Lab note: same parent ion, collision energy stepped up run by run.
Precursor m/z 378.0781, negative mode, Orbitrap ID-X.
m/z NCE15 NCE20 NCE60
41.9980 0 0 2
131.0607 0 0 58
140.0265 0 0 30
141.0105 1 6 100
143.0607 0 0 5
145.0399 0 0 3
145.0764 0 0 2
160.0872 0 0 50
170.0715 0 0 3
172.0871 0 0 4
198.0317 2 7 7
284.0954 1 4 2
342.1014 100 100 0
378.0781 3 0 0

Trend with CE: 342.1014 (C18H17ClN3O2-) dominant early, 141.0105 (C7H6ClO-) dominant late.
adduct	[M+Cl]-
fragments	342.1014 C18H17ClN3O2-, 160.0872 C9H10N3-, 141.0105 C7H6ClO-, 140.0265 C7H7ClN-, 131.0607 C8H7N2-
formula	C18H18ClN3O2
smiles	Cc1cc(Cl)ccc1OCC(=O)NCCc1nc2ccccc2[nH]1
